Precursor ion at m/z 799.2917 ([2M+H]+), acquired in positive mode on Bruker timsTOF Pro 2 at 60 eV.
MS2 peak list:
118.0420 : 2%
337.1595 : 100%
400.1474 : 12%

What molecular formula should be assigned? C21H22FN3O2S
Which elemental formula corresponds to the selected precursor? C42H45F2N6O4S2+
Connectivity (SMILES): CS(=O)Cc1cccc(C(=O)N2CCC(c3nc4c(F)cccc4[nH]3)CC2)c1
